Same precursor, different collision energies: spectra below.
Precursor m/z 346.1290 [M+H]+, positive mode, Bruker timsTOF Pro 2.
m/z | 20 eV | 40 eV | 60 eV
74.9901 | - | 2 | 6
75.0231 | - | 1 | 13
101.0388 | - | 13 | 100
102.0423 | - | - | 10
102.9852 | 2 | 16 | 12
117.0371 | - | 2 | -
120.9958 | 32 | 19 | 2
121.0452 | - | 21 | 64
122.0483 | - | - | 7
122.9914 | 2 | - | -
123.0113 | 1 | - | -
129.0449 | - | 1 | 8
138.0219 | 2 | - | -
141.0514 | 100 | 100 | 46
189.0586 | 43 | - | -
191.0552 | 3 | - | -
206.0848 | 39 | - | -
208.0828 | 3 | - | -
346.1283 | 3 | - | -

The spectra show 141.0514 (C8H7F2+) as the strongest signal at low energy, with 101.0388 (C8H5+) taking its place at high energy.
Exercise: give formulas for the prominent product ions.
206.0848 C8H16NO3S+; 189.0586 C8H13O3S+; 141.0514 C8H7F2+; 121.0452 C8H6F+; 120.9958 C3H5O3S+; 102.9852 C3H3O2S+; 101.0388 C8H5+; 75.0231 C6H3+
Which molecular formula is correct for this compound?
C16H21F2NO3S
Propose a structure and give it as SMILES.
CC(NC(=O)CCS(=O)(=O)C1CCCC1)c1ccc(F)cc1F
